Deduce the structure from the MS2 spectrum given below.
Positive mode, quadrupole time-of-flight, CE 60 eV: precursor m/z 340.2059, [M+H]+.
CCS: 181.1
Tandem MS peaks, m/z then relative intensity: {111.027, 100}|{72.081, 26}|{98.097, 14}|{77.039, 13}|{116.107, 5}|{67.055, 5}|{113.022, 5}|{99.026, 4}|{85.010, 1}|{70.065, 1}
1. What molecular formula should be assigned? C17H29N3O2S
2. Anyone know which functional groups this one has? tertiary amine, urea, morpholine, thiophene
3. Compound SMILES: N(CCc1cccs1)C(=O)NCC(C)(C)N1CC(C)OC(C)C1
